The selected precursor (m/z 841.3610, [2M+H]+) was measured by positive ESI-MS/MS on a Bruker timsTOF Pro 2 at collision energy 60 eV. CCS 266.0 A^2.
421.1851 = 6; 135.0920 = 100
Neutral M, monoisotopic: 420.1773
Give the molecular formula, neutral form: C21H23F3N4O2
Assign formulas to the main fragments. 421.1851 C21H24F3N4O2+; 135.0920 C8H11N2+
Which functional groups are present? amide, lactam, benzene ring, pyrazole, trifluoromethyl
Molecular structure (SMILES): FC(F)(F)c1cccc(CN2CC(C(=O)NC3CCCc4c3cnn4C)CC2=O)c1
